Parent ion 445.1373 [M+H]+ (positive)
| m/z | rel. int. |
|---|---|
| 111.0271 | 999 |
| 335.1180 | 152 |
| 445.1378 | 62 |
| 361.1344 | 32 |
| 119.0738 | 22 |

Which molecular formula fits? C21H24N4O3S2
Give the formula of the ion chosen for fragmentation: C21H25N4O3S2+
Determine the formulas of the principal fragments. 361.1344 C17H21N4O3S+; 335.1180 C15H19N4O3S+; 111.0271 C6H7S+
Compound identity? 2-[4-(2,3-dihydro-1H-indole-1-sulfonyl)-3,5-dimethyl-1H-pyrazol-1-yl]-N-[1-(thiophen-2-yl)ethyl]acetamide
Any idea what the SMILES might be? Cc1nn(CC(=O)NC(C)c2cccs2)c(C)c1S(=O)(=O)N1CCc2ccccc21
Instrument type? Bruker timsTOF Pro 2
CE: 20 eV
Collision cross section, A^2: 208.0
